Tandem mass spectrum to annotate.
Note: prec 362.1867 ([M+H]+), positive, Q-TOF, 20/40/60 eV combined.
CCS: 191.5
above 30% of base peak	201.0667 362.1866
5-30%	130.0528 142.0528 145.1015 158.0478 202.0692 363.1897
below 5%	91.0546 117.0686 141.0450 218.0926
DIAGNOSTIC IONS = 91.0546 = benzyl/tropylium
FORMULA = C22H23N3O2
RDBE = 13
GROUPS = amide; methoxy; benzene ring; pyrazole
SMILES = COc1ccc(-n2ccc(C(=O)NCC3(C)Cc4ccccc4C3)n2)cc1
